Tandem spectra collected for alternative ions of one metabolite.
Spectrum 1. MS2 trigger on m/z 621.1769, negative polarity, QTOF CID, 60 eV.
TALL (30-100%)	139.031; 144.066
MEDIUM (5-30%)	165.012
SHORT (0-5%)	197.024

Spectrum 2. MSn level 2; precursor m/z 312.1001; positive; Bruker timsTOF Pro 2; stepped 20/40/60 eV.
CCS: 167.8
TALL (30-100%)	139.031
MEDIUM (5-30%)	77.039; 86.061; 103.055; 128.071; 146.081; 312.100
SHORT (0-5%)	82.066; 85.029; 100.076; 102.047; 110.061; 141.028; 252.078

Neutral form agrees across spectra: 311.0921 from 621.1769 as [2M-H]-, 311.0928 from 312.1001 as [M+H]+.
From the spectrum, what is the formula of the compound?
C15H18ClNO4
Main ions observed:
from the [2M-H]- precursor, 165.012 C9H6ClO-; 144.066 C6H10NO3-; 139.031 C8H8Cl-
Deduced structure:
c1ccc(Cl)c(CC(=O)N2CCOC(CC(=O)O)C2)c1C
